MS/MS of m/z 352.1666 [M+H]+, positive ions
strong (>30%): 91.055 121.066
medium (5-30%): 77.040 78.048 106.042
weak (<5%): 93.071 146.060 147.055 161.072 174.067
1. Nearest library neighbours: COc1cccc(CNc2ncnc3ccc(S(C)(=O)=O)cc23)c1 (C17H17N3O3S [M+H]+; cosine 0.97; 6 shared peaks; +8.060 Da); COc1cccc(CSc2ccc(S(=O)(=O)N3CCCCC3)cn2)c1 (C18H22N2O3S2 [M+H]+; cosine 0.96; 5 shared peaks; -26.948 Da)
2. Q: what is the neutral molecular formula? C20H21N3O3
3. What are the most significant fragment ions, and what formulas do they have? 121.066 C8H9O+; 91.055 C7H7+; 78.048 C6H6+; 77.040 C6H5+
4. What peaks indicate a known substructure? 91.055 = benzyl/tropylium; 77.040 = phenyl
5. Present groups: methoxy; benzene ring
6. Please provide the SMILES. CCOc1ccc(-n2ccnc(NCc3cccc(OC)c3)c2=O)cc1
7. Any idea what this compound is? 1-(4-ethoxyphenyl)-3-{[(3-methoxyphenyl)methyl]amino}-1,2-dihydropyrazin-2-one
8. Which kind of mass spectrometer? Bruker timsTOF Pro 2
9. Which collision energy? 60 eV
10. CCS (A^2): 191.7
